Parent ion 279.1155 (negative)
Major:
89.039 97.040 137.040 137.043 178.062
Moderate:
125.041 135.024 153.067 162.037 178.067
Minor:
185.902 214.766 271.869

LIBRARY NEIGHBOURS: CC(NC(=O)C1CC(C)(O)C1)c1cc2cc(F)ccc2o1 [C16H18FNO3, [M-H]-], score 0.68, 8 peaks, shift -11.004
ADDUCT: [M-H]-
CANDIDATE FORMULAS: C14H17FN2O3 (+1.6 ppm), C9H21ClN6S (-3.3 ppm), C12H22FO4P (-4.3 ppm); 24 CHNOPSFCl formulas within 10 ppm
FORMULA: C14H17FN2O3
GROUPS: alcohol, urea, benzene ring, furan, aryl fluoride
SMILES: CC(O)CNC(=O)NC(C)c1cc2cccc(F)c2o1
INSTRUMENT: Bruker timsTOF Pro 2
COLLISION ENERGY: 60 eV
CCS: 171.0
